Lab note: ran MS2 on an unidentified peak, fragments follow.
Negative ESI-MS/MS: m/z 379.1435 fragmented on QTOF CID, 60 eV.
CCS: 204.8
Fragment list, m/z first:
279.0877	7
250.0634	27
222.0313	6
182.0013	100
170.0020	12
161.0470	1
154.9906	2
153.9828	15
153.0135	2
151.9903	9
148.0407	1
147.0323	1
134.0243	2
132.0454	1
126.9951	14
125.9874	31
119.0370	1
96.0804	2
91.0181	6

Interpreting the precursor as [M-H]- gives M = 379.1435 + 1.0073, i.e. 380.1508 Da.
107 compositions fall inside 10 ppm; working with C19H25ClN2O4 (+1.3 ppm; RDBE 8).
So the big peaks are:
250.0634 C13H13ClNO2-, loss of C6H11NO2
222.0313 C11H9ClNO2-, loss of C8H15NO2
182.0013 C8H5ClNO2-, loss of C11H19NO2
170.0020 C7H5ClNO2-, loss of C12H19NO2
153.9828 C7H3ClO2-, loss of C12H21N2O2
151.9903 C7H3ClNO-, loss of C12H21NO3
126.9951 C6H4ClO-, loss of C13H20N2O3
125.9874 C6H3ClO-, loss of C13H21N2O3
91.0181 C6H3O-, loss of C13H21ClN2O3
Fragmentation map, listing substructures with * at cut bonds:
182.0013 *CN(*)C(=O)c1ccc(O)c(Cl)c1
170.0020 *N(*)C(=O)c1ccc(O)c(Cl)c1
153.9828 *C(=O)c1ccc(O)c(Cl)c1
126.9951 *c1ccc(O)c(Cl)c1
Annotation: CC(C)(C)OC(=O)N1CCC2(CC1)CCN2C(=O)c1ccc(O)c(Cl)c1, C19H25ClN2O4
